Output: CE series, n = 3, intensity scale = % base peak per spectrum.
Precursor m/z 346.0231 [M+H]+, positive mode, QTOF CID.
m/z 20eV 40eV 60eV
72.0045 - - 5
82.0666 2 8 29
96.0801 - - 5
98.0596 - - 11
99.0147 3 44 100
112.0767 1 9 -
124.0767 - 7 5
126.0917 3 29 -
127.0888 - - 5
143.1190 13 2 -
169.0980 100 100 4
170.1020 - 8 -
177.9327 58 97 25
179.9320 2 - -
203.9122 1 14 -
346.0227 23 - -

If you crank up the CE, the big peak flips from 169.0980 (C8H13N2O2+) to 99.0147 (C4H5NS+).
Question: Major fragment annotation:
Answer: 203.9122 C5H3BrNOS+, 177.9327 C4H5BrNS+, 169.0980 C8H13N2O2+, 143.1190 C7H15N2O+, 126.0917 C7H12NO+, 99.0147 C4H5NS+, 98.0596 C5H8NO+, 82.0666 C5H8N+
Question: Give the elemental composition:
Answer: C12H16BrN3O2S
Question: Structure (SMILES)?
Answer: CN1CC(CCNC(=O)Nc2cscc2Br)CC1=O
